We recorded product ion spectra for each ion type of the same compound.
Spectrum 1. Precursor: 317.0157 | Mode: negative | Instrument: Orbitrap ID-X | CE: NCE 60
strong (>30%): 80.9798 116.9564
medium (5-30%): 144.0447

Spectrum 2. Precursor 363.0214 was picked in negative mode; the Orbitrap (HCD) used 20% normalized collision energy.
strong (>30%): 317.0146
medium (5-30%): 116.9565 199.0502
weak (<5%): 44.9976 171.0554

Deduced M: 318.0230 from 317.0157 as [M-H]-; 318.0232 from 363.0214 as [M+HCOO]-.
- Molecular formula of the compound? C15H11ClN2O2S
- What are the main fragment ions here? from the [M+HCOO]- precursor, 317.0146 C15H10ClN2O2S-; 116.9565 C4H2ClS-
- Identify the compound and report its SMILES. n1cc(CNC(=O)c2ccc(Cl)s2)cc(-c2ccoc2)c1
